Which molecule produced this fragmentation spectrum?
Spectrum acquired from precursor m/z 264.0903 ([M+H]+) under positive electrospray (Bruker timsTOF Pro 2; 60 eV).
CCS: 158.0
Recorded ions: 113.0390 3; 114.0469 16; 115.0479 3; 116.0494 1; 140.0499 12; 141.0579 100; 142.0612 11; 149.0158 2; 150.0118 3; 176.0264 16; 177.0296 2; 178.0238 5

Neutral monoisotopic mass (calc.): 263.0825. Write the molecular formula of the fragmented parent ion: C13H15ClN3O+. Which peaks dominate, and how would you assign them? 176.0264 C10H7ClN+; 141.0579 C10H7N+; 140.0499 C10H6N+. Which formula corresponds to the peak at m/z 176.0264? C10H7ClN+. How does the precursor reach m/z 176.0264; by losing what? C3H8N2O. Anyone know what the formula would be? C13H14ClN3O. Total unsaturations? 8. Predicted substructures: amide; secondary amine; benzene ring; pyridine; aryl chloride. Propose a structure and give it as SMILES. NC(=O)CCNCc1ccc(Cl)c2cccnc12.
